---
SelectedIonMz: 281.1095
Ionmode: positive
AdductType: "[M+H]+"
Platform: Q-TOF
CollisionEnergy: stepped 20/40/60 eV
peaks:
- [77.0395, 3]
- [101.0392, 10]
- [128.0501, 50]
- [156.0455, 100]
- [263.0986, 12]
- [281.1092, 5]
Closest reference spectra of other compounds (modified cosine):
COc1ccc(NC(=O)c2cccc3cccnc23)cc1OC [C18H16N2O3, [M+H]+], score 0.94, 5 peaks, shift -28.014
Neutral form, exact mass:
280.1012
Which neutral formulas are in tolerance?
C17H13FN2O (+3.7 ppm), C10H21N2O3PS (+4.2 ppm), C11H15F3N2O3 (-4.5 ppm), C12H22ClO3P (+9.7 ppm), C6H15F3N4O5 (+9.9 ppm); 30 CHNOPSFCl formulas within 10 ppm
What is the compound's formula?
C17H13FN2O
Formula, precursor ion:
C17H14FN2O+
Main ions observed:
263.0986 C17H12FN2+, 156.0455 C10H6NO+
Name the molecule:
N-(4-fluoro-2-methylphenyl)quinoline-8-carboxamide
SMILES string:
Cc1cc(F)ccc1NC(=O)c1cccc2cccnc12
